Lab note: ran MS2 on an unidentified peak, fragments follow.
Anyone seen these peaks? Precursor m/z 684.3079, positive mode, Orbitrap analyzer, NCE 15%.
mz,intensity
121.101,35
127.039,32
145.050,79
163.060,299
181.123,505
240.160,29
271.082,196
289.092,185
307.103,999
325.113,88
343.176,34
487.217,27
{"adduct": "[M+NH4]+", "precursor_ion": "C29H50NO17+", "formula": "C29H46O17", "class": "Lipids and lipid-like molecules / Saccharolipids", "smiles": "C=CC(C)(CCC=C(C)C(=O)OC)OC1OC(COC(=O)CC(C)(O)CC(=O)O)C(OC2OC(CO)C(O)C(O)C2O)C(O)C1O"}
